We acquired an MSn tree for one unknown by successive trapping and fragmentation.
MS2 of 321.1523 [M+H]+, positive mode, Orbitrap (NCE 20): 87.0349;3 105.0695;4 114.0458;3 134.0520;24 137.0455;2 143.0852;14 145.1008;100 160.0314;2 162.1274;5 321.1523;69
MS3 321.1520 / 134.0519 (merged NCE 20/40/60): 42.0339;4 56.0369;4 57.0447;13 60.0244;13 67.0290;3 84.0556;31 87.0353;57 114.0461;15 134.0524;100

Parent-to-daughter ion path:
C16H19F2N4O+, minus C12H13NO gives C4H6F2N3+
Elemental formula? C16H18F2N4O. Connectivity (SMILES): c1ccc(C)c(CC2CN(C(=O)Nc3cnn(C(F)F)c3)C2)c1.
